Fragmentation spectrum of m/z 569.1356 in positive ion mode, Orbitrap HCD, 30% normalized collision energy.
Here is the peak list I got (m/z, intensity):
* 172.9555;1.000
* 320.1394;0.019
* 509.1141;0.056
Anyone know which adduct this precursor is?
[M+H]+
Formula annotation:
C28H26Cl2N4O5
For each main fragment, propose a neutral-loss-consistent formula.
509.1141 C26H23Cl2N4O3+, 172.9555 C7H3Cl2O+
Structure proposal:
COC(=O)C(Cc1ccc(-n2c(=O)c3cc(N(C)C)ccc3n(C)c2=O)cc1)NC(=O)c1c(Cl)cccc1Cl
Which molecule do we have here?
Carotegrast methyl
